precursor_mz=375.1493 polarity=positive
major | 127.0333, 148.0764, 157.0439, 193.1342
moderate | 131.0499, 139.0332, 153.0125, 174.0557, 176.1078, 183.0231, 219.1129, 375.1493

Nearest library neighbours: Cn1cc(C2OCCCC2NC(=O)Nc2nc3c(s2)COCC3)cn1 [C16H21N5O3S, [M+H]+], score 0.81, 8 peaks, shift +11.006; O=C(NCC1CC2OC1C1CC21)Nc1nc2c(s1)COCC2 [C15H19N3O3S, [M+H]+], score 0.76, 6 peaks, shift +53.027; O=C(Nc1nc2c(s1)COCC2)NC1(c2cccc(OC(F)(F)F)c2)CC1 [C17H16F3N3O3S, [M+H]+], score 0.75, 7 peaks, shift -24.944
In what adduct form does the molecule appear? [M+H]+
Monoisotopic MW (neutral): 374.1413
What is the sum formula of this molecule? C18H22N4O3S
Major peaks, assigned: 193.1342 C11H17N2O+, 157.0439 C6H9N2OS+, 127.0333 C5H7N2S+
List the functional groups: amide, urea, benzene ring, thiazole
Common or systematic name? N,N-dimethyl-3-{2-[({4H,6H,7H-pyrano[4,3-d][1,3]thiazol-2-yl}carbamoyl)amino]ethyl}benzamide
What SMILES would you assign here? CN(C)C(=O)c1cccc(CCNC(=O)Nc2nc3c(s2)COCC3)c1
Which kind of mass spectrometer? Bruker timsTOF Pro 2
Which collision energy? stepped 20/40/60 eV
Collision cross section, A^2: 184.4
